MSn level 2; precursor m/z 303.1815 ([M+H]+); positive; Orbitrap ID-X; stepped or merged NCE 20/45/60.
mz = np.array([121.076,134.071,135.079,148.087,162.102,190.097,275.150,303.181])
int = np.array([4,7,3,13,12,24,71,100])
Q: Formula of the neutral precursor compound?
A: C16H22N4O2
Q: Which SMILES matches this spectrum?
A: O=C(NC1CC1)C1CN(c2cc(C3CCC3)ncn2)CCO1
